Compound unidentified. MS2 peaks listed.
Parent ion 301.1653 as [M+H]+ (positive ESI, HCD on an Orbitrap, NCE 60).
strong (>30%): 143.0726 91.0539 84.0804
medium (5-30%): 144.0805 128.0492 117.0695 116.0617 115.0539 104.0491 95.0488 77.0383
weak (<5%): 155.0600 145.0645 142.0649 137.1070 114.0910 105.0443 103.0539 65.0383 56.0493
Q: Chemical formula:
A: C16H20N4O2
Q: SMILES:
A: n1nc(CN2CCCCC2C(=O)O)cn1Cc1ccccc1
